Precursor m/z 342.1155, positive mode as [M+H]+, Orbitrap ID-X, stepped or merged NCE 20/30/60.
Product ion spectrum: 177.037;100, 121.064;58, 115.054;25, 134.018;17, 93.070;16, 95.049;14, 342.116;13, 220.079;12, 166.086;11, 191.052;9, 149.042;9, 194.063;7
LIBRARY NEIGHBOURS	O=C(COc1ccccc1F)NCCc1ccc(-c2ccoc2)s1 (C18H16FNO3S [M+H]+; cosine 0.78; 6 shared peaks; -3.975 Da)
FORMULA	C19H19NO3S
PRECURSOR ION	C19H20NO3S+
FRAGMENTS	220.079 C12H14NOS+, 177.037 C10H9OS+, 166.086 C9H12NO2+, 149.042 C9H9S+, 134.018 C8H6S+, 121.064 C8H9O+, 95.049 C6H7O+, 93.070 C7H9+
SMILES	CC(Oc1ccccc1)C(=O)NCCc1ccc(-c2ccoc2)s1
